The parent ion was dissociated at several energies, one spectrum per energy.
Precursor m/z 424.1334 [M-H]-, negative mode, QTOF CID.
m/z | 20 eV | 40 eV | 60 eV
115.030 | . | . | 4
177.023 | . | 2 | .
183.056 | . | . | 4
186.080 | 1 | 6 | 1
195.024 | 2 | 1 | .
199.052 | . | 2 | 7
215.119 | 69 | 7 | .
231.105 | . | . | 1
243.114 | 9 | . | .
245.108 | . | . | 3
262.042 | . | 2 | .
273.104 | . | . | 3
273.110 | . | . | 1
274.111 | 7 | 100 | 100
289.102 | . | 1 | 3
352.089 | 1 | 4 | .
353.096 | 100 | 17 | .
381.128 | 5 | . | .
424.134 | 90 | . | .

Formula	C22H23N3O4S
Smiles	CCN1C(=O)CC(c2nc(-c3ccc(S(C)(=O)=O)cc3)no2)C1c1cccc(C)c1
